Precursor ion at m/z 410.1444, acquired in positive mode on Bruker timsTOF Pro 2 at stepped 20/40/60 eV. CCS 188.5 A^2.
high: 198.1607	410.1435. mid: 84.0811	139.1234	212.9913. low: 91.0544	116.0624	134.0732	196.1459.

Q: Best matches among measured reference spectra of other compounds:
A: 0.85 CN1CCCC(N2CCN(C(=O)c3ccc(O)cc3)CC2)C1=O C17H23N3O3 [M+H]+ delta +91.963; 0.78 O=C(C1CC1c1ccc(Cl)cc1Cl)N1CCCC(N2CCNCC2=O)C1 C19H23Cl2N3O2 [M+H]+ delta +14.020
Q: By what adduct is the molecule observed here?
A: [M+H]+
Q: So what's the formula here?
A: C19H28BrN3O2
Q: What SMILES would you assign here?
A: CN1CCCC(N2CCN(C(C)(CO)c3ccc(Br)cc3)CC2)C1=O
